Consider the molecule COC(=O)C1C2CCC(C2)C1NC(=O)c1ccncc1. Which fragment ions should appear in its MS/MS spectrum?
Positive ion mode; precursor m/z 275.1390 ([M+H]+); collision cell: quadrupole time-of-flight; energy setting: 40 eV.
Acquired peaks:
Major, over 30%: [149.036]
Moderate, 5 to 30%: [79.042,80.050,105.045,121.040,123.056,215.118,243.113,275.139]
Minor, up to 5%: [93.070,95.061,96.045,106.029,107.037,124.040,135.056]
